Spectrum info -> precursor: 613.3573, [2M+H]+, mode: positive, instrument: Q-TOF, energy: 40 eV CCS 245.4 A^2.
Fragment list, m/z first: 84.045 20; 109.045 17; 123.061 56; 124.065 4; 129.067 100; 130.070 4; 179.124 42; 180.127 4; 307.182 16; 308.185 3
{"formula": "C17H23FN2O2", "rdbe": "7", "groups": "amide; lactam; benzene ring; aryl fluoride", "smiles": "CC(C)(C)CC(NC(=O)C1CCC(=O)N1)c1ccc(F)cc1"}
